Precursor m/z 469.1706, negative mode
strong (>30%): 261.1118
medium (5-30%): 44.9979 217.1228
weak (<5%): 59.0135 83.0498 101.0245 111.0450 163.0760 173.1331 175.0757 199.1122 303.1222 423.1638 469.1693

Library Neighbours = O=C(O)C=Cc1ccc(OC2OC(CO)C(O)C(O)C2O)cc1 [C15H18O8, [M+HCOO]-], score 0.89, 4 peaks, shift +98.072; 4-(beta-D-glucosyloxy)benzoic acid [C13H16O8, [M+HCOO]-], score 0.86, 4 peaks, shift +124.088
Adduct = [M+HCOO]-
Neutral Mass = 424.1733
Formula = C21H28O9
Diagnostic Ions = 59.0135 = acetate or sugar cross-ring ion
Rdbe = 8
Class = Terpene lactones
Np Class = Terpenoids > Sesquiterpenoids
Name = Ainsliaside B
Smiles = C=C1C(=O)OC2C=C(C)CCC=C(C(=O)OC3OC(CO)C(O)C(O)C3O)CCC12
Reported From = Taraxacum udum, Taraxacum officinale, Taraxacum laevigatum, Taraxacum erythrospermum and 11 more
Instrument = Orbitrap ID-X
Collision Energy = merged NCE 15/20/60
